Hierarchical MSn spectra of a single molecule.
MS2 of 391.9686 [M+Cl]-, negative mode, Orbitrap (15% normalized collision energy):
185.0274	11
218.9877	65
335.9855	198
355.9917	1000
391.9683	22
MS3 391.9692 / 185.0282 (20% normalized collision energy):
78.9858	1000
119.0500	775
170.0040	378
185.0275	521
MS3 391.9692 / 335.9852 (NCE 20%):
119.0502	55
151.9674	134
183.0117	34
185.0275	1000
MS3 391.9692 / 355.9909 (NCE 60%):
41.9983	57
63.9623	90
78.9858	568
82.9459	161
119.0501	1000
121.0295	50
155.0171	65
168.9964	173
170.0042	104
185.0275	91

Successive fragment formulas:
C12H14Cl3FNO4S-, minus C4H5Cl3FNO gives C8H9O3S-
C12H14Cl3FNO4S-, minus ClFH2 gives C12H12Cl2NO4S-
C12H14Cl3FNO4S-, minus ClH gives C12H13Cl2FNO4S-
Anyone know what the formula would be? C12H14Cl2FNO4S. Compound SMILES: CS(=O)(=O)c1ccc(C(O)C(CF)NC(=O)C(Cl)Cl)cc1. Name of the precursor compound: Florfenicol.
